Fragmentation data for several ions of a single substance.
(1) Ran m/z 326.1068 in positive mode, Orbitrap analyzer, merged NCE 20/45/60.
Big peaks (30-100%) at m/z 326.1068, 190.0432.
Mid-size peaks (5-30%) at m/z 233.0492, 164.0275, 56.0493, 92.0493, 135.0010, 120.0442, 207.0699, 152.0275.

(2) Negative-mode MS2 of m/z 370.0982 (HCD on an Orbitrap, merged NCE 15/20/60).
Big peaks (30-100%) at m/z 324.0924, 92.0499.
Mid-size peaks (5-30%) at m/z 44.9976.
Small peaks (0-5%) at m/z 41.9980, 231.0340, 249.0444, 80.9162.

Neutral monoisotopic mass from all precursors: 325.0995 from 326.1068 as [M+H]+, 325.1000 from 370.0982 as [M+HCOO]-.
Q: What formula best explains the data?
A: C16H15N5OS
Q: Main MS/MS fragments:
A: from the [M+H]+ precursor, 233.0492 C10H9N4OS+, 190.0432 C9H8N3S+, 164.0275 C7H6N3S+, 92.0493 C6H6N+, 56.0493 C3H6N+
Q: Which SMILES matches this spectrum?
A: O=C(Cc1cccnc1)NC1CN(c2ncnc3ccsc23)C1
